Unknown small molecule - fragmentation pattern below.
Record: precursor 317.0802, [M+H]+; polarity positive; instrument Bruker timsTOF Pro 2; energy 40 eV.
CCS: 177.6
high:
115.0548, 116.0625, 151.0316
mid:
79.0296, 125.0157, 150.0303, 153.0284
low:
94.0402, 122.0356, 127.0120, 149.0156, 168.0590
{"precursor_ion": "C15H14ClN4O2+", "formula": "C15H13ClN4O2", "groups": "amide, benzene ring, aryl chloride", "smiles": "NC(=O)c1nccnc1C(=O)NC1CC1c1cccc(Cl)c1"}
